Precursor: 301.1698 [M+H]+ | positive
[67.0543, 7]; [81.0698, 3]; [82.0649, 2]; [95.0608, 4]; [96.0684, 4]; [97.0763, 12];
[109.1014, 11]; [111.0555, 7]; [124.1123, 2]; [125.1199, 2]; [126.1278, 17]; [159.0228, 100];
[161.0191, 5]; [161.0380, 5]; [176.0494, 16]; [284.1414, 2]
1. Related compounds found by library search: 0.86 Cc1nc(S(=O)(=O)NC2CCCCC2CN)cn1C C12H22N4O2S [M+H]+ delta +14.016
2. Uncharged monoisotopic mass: 300.1620
3. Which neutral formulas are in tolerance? C13H24N4O2S (+1.8 ppm), C10H25FN4O3S (-2.1 ppm), C10H26Cl2N6 (+9.7 ppm); 21 CHNOPSFCl formulas within 10 ppm
4. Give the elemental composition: C13H24N4O2S
5. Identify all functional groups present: primary amine; sulfonamide; pyrazole
6. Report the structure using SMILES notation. Cc1n[nH]c(C)c1S(=O)(=O)NCC1(N)CCCCCC1
7. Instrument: Bruker timsTOF Pro 2
8. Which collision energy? 40 eV
9. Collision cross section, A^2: 172.7
